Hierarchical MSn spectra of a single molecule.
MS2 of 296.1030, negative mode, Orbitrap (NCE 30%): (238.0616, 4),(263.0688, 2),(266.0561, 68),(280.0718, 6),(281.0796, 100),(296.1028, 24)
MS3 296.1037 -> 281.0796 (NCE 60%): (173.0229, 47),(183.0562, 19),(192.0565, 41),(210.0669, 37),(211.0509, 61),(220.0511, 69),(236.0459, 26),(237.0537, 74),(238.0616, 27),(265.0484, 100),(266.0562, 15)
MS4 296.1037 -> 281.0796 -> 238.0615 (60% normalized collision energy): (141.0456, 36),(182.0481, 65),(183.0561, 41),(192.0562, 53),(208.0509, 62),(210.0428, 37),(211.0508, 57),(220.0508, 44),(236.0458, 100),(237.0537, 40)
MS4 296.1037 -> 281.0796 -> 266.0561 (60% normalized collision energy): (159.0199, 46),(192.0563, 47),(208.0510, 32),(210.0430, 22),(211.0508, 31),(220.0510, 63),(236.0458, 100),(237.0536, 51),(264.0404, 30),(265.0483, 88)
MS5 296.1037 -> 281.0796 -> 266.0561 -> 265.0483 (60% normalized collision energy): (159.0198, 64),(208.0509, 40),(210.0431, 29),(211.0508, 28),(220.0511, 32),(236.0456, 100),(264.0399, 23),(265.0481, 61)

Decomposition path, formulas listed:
C16H14N3O3- -(CH3)-> C15H11N3O3- -(C2H3O)-> C13H8N3O2-
C16H14N3O3- -(CH3)-> C15H11N3O3- -(CH3)-> C14H8N3O3- -(H)-> C14H7N3O3-
Question: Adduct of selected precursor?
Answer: [M-H]-
Question: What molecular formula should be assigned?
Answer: C16H15N3O3
Question: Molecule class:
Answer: Organoheterocyclic compounds > Diazanaphthalenes > Benzodiazines
Question: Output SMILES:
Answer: COc1cc2ncnc(Nc3ccc(O)cc3)c2cc1OC
Question: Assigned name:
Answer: JANEX-1
